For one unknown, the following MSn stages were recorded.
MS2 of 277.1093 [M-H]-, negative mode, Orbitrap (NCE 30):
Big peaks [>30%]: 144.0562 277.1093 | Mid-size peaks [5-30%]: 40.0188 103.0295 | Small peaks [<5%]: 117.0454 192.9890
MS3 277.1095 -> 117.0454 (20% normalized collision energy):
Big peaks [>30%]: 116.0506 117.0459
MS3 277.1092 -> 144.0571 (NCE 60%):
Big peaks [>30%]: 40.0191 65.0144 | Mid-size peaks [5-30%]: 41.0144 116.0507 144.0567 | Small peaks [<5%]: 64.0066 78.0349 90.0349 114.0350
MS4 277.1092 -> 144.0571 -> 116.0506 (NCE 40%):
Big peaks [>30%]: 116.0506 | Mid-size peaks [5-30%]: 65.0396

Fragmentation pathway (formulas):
C16H13N4O- -(C8H7NO)-> C8H6N3- -(N2)-> C8H6N-
{"formula": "C16H14N4O", "smiles": "O=C(NCc1ccccc1)c1cc(-c2ccncc2)n[nH]1"}
